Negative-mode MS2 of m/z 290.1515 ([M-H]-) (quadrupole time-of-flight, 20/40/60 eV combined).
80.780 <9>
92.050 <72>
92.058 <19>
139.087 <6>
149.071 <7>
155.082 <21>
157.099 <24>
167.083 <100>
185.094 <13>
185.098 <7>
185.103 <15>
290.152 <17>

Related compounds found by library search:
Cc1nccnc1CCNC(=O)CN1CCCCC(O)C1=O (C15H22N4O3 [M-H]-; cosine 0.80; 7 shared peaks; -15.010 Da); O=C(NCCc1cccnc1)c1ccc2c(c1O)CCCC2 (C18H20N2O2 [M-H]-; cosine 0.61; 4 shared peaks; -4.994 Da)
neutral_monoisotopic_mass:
291.1583
Formulas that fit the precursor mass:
C15H21N3O3 (+1.7 ppm), C13H26NO4P (-4.0 ppm), C10H22ClN7O (+4.6 ppm), C14H26ClNO3 (-4.6 ppm), C12H25N3O3S (-9.9 ppm); 14 CHNOPSFCl formulas within 10 ppm
Elemental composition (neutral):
C15H21N3O3
Precursor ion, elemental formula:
C15H20N3O3-
Major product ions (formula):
167.083 C8H11N2O2-; 157.099 C7H13N2O2-; 92.050 C6H6N-
Proposed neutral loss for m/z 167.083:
C7H9NO
Compound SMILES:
N(CCc1ccncc1)C(=O)CN1CCCCC(O)C1=O
